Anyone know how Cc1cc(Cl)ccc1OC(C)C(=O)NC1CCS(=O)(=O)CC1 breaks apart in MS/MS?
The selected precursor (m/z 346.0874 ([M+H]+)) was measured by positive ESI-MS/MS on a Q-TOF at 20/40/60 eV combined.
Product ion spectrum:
125.016 388 C7H6Cl+; 133.033 133 C5H9O2S+; 150.059 137 C5H12NO2S+; 169.042 1000 C9H10ClO+; 176.075 381 C7H14NO2S+; 204.070 130 C8H14NO3S+
205.077 129; 346.088 417 C15H21ClNO4S+
Collision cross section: 183.0
